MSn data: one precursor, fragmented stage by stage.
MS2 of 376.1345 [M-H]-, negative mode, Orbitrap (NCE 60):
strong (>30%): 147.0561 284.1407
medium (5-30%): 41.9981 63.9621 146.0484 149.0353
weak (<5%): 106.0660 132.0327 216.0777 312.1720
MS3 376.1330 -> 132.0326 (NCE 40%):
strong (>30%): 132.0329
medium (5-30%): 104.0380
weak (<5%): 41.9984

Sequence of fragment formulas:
C18H22N3O4S- -(C11H18NO3S)-> C7H4N2O-
{"formula": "C18H23N3O4S", "name": "4-(3-methyl-2-oxo-2,3-dihydro-1H-1,3-benzodiazole-5-carbonyl)-1lambda6-thia-4-azaspiro[5.5]undecane-1,1-dione", "smiles": "Cn1c(=O)[nH]c2ccc(C(=O)N3CCS(=O)(=O)C4(CCCCC4)C3)cc21"}
